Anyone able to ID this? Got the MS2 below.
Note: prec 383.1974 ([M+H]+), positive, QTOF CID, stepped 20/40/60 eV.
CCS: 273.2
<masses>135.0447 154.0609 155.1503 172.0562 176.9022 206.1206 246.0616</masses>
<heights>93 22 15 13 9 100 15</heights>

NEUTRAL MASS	382.1893
FRAGMENTS	206.1206 C12H16NO2+; 135.0447 C8H7O2+
FORMULA	C22H26N2O4
RDBE	11
GROUPS	amide, alcohol, methoxy, benzene ring
SMILES	c1cccc2c1CC(O)C2NC(=O)C(NC(=O)c1ccccc1OC)C(C)C
